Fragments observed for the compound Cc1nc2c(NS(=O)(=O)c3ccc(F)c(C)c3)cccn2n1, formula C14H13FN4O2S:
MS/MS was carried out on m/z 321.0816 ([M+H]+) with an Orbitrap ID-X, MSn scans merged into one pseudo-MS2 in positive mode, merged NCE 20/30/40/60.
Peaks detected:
52.018 [7%]
53.026 [22%]
54.034 [2%]
79.029 [2%]
80.037 [26%]
92.037 [3%]
107.048 [19%]
119.048 [4%] <C6H5N3+>
120.056 [4%] <C6H6N3+>
147.066 [9%] <C7H7N4+>
148.074 [100%] <C7H8N4+>
255.104 [4%]
321.082 [32%] <C14H14FN4O2S+>
